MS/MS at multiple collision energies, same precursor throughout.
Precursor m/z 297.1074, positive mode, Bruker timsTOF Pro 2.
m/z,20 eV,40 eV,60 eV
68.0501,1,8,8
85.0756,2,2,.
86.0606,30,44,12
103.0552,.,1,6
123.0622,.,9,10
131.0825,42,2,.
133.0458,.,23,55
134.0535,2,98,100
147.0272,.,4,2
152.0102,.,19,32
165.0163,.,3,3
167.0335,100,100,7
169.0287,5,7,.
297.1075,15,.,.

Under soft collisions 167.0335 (C9H8FS+) leads; under hard collisions 134.0535 (C9H7F+) leads.
Adduct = [M+H]+
Fragments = 167.0335 C9H8FS+, 134.0535 C9H7F+, 133.0458 C9H6F+, 131.0825 C5H11N2O2+, 86.0606 C4H8NO+
Formula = C14H17FN2O2S
Smiles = O=C(NC1CCSc2c(F)cccc21)C1CC(O)CN1
